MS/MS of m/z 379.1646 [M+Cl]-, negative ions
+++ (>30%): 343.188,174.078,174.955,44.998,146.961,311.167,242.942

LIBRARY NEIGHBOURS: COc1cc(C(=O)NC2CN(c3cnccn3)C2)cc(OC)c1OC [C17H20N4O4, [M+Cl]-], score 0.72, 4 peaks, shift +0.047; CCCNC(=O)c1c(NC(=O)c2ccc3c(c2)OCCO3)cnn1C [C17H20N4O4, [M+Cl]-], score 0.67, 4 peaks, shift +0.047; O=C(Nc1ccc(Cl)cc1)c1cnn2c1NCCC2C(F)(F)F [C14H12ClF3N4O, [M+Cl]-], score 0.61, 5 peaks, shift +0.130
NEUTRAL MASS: 344.1961
FORMULA: C17H24N6O2
FRAGMENTS: 343.188 C17H23N6O2-; 174.078 C8H8N5-
SMILES: C1CCC(CCOC)(NC(=O)NCc2nc(-c3ccccn3)n[nH]2)C1
INSTRUMENT: Orbitrap ID-X
COLLISION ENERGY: stepped or merged NCE 15/20/60
